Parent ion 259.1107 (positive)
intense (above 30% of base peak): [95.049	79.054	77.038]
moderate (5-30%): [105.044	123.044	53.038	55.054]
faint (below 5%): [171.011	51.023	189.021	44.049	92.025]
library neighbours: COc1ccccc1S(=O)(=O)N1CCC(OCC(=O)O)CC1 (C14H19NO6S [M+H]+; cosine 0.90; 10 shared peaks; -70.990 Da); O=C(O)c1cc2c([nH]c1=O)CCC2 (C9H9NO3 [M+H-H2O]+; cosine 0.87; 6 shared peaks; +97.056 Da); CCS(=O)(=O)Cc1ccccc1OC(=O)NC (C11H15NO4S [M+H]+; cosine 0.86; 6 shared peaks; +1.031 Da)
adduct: [M+H]+
formula: C11H18N2O3S
fragments: 95.049 C6H7O+; 79.054 C6H7+; 77.038 C6H5+; 55.054 C4H7+; 53.038 C4H5+
diagnostic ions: 77.038 = phenyl
rdbe: 4
groups: methoxy; primary amine; sulfonamide; benzene ring
smiles: COc1ccccc1S(=O)(=O)NCCC(C)N
instrument: Orbitrap ID-X
collision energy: NCE 60%
